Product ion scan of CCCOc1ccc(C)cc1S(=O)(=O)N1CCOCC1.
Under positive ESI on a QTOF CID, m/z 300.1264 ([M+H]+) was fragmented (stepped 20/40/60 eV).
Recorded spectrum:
mz=155.0167 int=100 | mz=88.0757 int=92 | mz=258.0799 int=88 | mz=127.0216 int=42 | mz=123.0445 int=40 | mz=77.0386 int=38 | mz=300.1267 int=24 | mz=86.0600 int=23 | mz=139.0216 int=23 | mz=107.0494 int=22 | mz=151.0217 int=22 | mz=78.0460 int=21 | mz=79.0541 int=18 | mz=111.0263 int=17 | mz=171.0114 int=16 | mz=109.0111 int=13
Collision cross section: 161.7
